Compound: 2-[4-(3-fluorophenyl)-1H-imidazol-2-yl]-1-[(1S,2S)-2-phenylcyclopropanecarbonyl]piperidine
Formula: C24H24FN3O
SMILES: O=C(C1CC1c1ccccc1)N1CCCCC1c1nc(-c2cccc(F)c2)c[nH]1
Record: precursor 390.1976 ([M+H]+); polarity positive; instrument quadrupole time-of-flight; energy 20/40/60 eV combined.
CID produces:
strong (>30%): 390.199
medium (5-30%): 84.081 115.055 117.070 127.055 145.066 163.067 177.083 229.115 246.141
weak (<5%): 136.056 201.083
CCS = 201.8
